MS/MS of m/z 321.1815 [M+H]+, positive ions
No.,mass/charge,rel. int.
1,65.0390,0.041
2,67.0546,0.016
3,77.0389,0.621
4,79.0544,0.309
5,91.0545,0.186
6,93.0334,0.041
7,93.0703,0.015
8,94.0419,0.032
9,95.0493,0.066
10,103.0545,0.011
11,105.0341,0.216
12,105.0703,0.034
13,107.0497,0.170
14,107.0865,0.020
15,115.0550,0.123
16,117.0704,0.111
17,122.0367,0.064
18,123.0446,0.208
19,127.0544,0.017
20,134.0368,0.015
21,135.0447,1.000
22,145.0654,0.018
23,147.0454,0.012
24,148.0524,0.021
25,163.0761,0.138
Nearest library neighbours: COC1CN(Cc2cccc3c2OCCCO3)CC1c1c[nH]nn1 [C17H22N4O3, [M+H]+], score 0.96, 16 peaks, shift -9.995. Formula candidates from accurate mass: C10H24N8O2S (-0.2 ppm), C17H30ClFS (+0.5 ppm), C17H24N2O4 (+1.9 ppm), C15H29O5P (-3.2 ppm), C17H25ClN4 (-8.0 ppm); 26 CHNOPSFCl formulas within 10 ppm. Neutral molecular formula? C17H24N2O4. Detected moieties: amide, methoxy, tertiary amine, benzene ring, pyrrolidine. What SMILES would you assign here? C(N)(=O)C1(COC)CCCN1Cc1cccc2c1OCCCO2. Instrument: Bruker timsTOF Pro 2. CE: 60 eV. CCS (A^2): 171.6.
